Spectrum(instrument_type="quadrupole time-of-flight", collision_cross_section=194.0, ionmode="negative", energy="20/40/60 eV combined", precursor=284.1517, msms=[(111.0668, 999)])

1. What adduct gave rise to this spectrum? [M-H]-
2. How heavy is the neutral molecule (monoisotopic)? 285.1590
3. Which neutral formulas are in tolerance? C15H19N5O (+0.1 ppm), C10H19F4N5 (+4.6 ppm), C14H24ClN3O (-6.4 ppm), C10H25FN3O3P (-9.7 ppm); 15 CHNOPSFCl formulas within 10 ppm
4. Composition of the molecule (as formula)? C15H19N5O
5. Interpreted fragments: 111.0668 C4H7N4-
6. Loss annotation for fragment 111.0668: C11H11NO
7. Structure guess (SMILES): Cc1n[nH]c(CNC(=O)NCC2CC2c2ccccc2)n1
